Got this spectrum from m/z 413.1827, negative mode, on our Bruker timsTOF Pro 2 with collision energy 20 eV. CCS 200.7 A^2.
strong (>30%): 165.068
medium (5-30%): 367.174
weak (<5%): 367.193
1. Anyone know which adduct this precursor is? [M+HCOO]-
2. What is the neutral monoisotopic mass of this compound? 368.1848
3. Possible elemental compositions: C20H32O2S2 (+0.3 ppm), C20H24N4O3 (-0.9 ppm), C10H25FN10O2S (-5.9 ppm); 60 CHNOPSFCl formulas within 10 ppm
4. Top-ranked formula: C20H24N4O3
5. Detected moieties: amide; tertiary amine; benzene ring; pyridine; pyrrolidine
6. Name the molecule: N-{[4-({1-[carbamoyl(phenyl)methyl]pyrrolidin-3-yl}oxy)pyridin-2-yl]methyl}acetamide
7. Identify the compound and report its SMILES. CC(=O)NCc1cc(OC2CCN(C(C(N)=O)c3ccccc3)C2)ccn1
